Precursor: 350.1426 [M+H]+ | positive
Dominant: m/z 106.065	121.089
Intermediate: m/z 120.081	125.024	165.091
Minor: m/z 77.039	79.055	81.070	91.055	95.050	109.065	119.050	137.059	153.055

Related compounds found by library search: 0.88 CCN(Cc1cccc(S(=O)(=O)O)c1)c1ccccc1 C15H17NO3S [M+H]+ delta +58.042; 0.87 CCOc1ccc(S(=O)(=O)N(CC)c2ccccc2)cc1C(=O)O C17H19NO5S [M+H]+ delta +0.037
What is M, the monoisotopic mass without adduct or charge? 349.1348
Formula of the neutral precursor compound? C18H23NO4S
Elemental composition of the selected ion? C18H24NO4S+
Identify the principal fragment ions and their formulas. 165.091 C10H13O2+, 121.089 C8H11N+, 120.081 C8H10N+, 109.065 C7H9O+, 106.065 C7H8N+
Total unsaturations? 8
Connectivity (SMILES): CCOc1ccc(S(=O)(=O)N(CC)c2ccccc2)cc1OCC
Instrument: Bruker timsTOF Pro 2
Energy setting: 40 eV
Collision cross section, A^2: 178.5
